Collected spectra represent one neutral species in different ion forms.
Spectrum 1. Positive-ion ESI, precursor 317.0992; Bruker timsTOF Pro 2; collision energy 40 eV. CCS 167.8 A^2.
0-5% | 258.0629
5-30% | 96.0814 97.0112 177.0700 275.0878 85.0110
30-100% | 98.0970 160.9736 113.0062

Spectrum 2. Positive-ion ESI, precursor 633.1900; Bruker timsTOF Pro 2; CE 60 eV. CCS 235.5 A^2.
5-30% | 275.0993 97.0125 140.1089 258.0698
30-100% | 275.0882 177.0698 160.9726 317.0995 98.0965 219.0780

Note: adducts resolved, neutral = 316.0919 from 317.0992 as [M+H]+; 316.0914 from 633.1900 as [2M+H]+.
{"formula": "C13H20N2O3S2", "fragments": "from the [2M+H]+ precursor, 275.0882 C11H19N2O2S2+; 160.9726 C5H5O2S2+; 140.1089 C8H14NO+; 98.0965 C6H12N+", "name": "N-[(1-acetylpiperidin-4-yl)methyl]-5-methylthiophene-2-sulfonamide", "smiles": "O=C(C)N1CCC(CNS(=O)(=O)c2ccc(C)s2)CC1"}
